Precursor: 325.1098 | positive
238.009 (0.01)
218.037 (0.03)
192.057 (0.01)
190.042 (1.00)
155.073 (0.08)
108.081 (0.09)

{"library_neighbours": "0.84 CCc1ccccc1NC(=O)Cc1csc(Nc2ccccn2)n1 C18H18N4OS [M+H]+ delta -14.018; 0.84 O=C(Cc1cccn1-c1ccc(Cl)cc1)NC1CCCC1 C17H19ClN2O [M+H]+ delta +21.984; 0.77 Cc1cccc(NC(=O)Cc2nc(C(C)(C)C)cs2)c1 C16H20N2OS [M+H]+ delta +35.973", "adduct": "[M+H]+", "candidate_formulas": "C19H17ClN2O (-1.3 ppm), C17H21FOS2 (+2.3 ppm), C20H12N4O (+4.4 ppm), C16H17FO6 (+5.0 ppm); 32 CHNOPSFCl formulas within 5 ppm", "formula": "C19H17ClN2O", "fragments": "190.042 C11H9ClN+; 155.073 C11H9N+; 108.081 C7H10N+", "rdbe": "12", "smiles": "Cc1ccccc1NC(=O)Cc1cccn1-c1ccc(Cl)cc1", "instrument": "Orbitrap ID-X", "collision_energy": "30% (normalized)"}
